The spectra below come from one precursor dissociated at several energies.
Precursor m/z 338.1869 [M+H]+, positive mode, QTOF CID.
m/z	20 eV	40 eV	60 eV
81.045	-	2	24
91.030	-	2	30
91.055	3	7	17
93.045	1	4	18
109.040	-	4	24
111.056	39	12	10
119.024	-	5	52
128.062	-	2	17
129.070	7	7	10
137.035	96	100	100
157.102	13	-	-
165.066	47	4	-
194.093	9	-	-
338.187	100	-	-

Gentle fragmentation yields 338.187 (C20H24N3O2+) as the main ion, while stronger fragmentation makes 137.035 (C6H5N2O2+) the main ion.
Question: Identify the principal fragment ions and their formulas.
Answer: 165.066 C8H9N2O2+, 157.102 C12H13+, 137.035 C6H5N2O2+, 128.062 C10H8+, 119.024 C6H3N2O+, 111.056 C5H7N2O+, 109.040 C5H5N2O+, 93.045 C5H5N2+
Question: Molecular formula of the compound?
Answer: C20H23N3O2
Question: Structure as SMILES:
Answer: CCOc1ncccc1NC(=O)N1CC2(CCC2)C1c1ccccc1
